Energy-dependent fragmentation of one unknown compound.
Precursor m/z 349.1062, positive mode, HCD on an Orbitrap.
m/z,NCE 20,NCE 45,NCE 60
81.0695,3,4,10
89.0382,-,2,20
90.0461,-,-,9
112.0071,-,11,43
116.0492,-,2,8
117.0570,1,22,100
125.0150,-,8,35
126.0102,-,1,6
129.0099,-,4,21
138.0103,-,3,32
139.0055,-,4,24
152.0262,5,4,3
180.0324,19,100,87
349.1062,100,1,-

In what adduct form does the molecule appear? [M+H]+. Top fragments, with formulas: 180.0324 C8H7ClN3+, 125.0150 C7H6Cl+, 112.0071 C6H5Cl+, 89.0382 C7H5+, 81.0695 C6H9+. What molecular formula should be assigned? C16H17ClN4O3. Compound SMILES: O=C(NC1CCC(C(=O)O)CC1)c1cnnn1-c1ccccc1Cl.
